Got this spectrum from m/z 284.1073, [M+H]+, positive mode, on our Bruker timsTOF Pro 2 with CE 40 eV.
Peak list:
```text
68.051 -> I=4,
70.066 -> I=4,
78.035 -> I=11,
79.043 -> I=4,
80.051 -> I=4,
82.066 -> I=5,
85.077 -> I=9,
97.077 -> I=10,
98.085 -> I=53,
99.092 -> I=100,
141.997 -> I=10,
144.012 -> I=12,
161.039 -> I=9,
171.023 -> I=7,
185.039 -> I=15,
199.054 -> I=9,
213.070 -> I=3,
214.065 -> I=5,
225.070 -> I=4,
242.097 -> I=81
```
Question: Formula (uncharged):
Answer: C12H17N3O3S
Question: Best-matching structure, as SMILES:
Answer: CC(=O)N1CCCN(S(=O)(=O)c2cccnc2)CC1
